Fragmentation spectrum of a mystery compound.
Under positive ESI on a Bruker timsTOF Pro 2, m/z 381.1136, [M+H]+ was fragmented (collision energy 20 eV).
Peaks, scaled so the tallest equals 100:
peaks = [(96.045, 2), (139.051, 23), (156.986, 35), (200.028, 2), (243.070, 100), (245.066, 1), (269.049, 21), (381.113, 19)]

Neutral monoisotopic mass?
380.1051
Candidate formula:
C17H18ClFN4O3
What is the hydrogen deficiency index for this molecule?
10
Detected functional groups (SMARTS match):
amide, urea, benzene ring, piperazine, aryl fluoride, aryl chloride
Inferred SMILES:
Cc1cc(CNC(=O)N2CCN(C(=O)c3ccc(F)cc3Cl)CC2)no1
Which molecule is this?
4-(2-chloro-4-fluorobenzoyl)-N-[(5-methyl-1,2-oxazol-3-yl)methyl]piperazine-1-carboxamide
